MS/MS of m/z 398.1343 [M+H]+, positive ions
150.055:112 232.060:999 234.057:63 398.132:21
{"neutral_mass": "397.1260", "formula": "C21H20FN3O2S", "fragments": "232.060 C13H11FNS+; 150.055 C8H8NO2+", "smiles": "N(C(=O)Cn1ccc(C)cc1=O)C1CCCc2nc(-c3ccc(F)cc3)sc21", "instrument": "Bruker timsTOF Pro 2", "collision_energy": "20 eV", "ccs": "195.7"}
